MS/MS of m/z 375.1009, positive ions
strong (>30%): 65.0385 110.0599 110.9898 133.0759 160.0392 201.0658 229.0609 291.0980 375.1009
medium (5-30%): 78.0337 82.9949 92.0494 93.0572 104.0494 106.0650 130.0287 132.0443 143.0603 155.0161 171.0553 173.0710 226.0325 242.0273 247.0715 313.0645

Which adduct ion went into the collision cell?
[M+H]+
What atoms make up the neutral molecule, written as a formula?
C18H18N2O5S
Main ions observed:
291.0980 C14H15N2O5+; 229.0609 C12H9N2O3+; 160.0392 C9H6NO2+; 110.9898 C5H3OS+; 110.0599 C6H8NO+
In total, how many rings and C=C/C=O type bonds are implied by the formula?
11
What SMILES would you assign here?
O=C(C1=C(O)C(=O)N(CCOCCO)C1c1ccccn1)c1cccs1
Name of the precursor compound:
4-hydroxy-1-[2-(2-hydroxyethoxy)ethyl]-2-pyridin-2-yl-3-(thiophene-2-carbonyl)-2H-pyrrol-5-one
MS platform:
Orbitrap ID-X, MSn scans merged into one pseudo-MS2
Which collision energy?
NCE 20/30/40/60 merged
